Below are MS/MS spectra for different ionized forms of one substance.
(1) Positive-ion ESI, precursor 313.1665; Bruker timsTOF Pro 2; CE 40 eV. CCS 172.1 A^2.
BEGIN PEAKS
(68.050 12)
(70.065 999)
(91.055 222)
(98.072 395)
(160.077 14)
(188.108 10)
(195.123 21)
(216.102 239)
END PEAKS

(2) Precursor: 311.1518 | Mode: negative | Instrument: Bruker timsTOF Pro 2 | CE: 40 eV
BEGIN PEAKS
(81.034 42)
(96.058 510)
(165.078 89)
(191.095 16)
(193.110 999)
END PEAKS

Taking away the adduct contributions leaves 312.1592 from 313.1665 as [M+H]+; 312.1591 from 311.1518 as [M-H]-.
State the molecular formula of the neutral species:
C17H20N4O2
Interpreted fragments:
from the [M+H]+ precursor, 216.102 C13H14NO2+; 98.072 C4H8N3+; 91.055 C7H7+; 70.065 C4H8N+
Best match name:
N-(1-methyl-1H-pyrazol-5-yl)-1-(2-phenylacetyl)pyrrolidine-2-carboxamide
Which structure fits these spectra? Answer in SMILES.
Cn1nccc1NC(=O)C1CCCN1C(=O)Cc1ccccc1
